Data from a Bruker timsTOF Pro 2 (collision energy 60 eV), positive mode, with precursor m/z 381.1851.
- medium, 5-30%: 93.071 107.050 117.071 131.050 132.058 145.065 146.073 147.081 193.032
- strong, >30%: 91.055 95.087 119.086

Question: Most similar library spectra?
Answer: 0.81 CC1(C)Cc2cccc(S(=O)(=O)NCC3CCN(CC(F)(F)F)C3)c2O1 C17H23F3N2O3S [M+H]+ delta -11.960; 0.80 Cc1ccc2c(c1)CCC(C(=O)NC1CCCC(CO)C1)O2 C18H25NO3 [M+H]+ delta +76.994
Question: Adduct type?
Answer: [M+H]+
Question: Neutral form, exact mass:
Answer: 380.1770
Question: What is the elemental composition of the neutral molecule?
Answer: C19H28N2O4S
Question: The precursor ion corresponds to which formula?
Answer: C19H29N2O4S+
Question: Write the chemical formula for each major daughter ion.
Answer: 146.073 C10H10O+; 132.058 C9H8O+; 119.086 C9H11+; 95.087 C7H11+; 91.055 C7H7+
Question: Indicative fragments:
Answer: 91.055 = benzyl/tropylium
Question: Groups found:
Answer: amide; sulfonamide; benzene ring
Question: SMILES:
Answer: CC1(C)Cc2cccc(S(=O)(=O)NC(CC(N)=O)C3CCCCC3)c2O1
